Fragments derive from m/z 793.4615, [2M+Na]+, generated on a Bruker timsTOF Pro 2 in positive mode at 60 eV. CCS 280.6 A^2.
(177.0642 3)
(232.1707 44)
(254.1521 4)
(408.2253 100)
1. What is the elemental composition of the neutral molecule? C22H31N3O3
2. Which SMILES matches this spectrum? c1(OCCN2CCCCC2c2nnc(C3CCOCC3)o2)cccc(CC)c1
3. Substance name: 1-[2-(3-ethylphenoxy)ethyl]-2-[5-(oxan-4-yl)-1,3,4-oxadiazol-2-yl]piperidine
